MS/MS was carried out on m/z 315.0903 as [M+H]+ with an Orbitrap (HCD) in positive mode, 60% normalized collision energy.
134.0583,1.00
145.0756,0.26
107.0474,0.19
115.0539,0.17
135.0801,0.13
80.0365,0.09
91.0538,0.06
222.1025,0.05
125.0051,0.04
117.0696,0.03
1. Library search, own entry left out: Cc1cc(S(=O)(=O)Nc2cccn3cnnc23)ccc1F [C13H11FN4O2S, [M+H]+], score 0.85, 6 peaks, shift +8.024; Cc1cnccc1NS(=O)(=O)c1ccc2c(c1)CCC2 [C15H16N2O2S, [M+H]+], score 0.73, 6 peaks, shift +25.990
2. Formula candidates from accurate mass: C14H16ClFN2O3 (-1.0 ppm), C9H17Cl2FN6O (+1.7 ppm), C15H14N4O2S (-2.3 ppm), C9H19ClN4O4S (+4.7 ppm), C15H11FN4O3 (+4.8 ppm); 30 CHNOPSFCl formulas within 5 ppm
3. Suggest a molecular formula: C15H14N4O2S
4. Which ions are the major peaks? 134.0583 C6H6N4+; 115.0539 C9H7+; 91.0538 C7H7+
5. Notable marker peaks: 91.0538 = benzyl/tropylium
6. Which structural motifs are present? sulfonamide, benzene ring, pyridine
7. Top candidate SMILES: O=S(=O)(Nc1cccn2cnnc12)c1ccc2c(c1)CCC2
8. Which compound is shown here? N-{[1,2,4]TRIAZOLO[4,3-A]PYRIDIN-8-YL}-2,3-DIHYDRO-1H-INDENE-5-SULFONAMIDE
